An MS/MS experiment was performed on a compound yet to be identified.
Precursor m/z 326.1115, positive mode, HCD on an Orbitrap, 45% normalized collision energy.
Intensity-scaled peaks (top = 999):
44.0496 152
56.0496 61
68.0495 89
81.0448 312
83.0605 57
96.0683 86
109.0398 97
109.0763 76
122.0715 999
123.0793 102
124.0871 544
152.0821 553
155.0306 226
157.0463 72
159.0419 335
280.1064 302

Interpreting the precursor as [M+H]+ gives M = 326.1115 - 1.0073, i.e. 325.1042 Da.
Taking C15H14F3N3O2 from the 31 candidates at 5 ppm (+1.3 ppm error, RDBE 9).
Sub-formulas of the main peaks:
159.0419 C8H6F3+, loss of C7H9N3O2
152.0821 C7H10N3O+, loss of C8H5F3O
124.0871 C6H10N3+, loss of C9H5F3O2
122.0715 C6H8N3+, loss of C9H7F3O2
81.0448 C4H5N2+, loss of C11H10F3NO2
What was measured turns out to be O=C(C(O)c1cccc(C(F)(F)F)c1)N1CCn2ccnc2C1, i.e. C15H14F3N3O2.
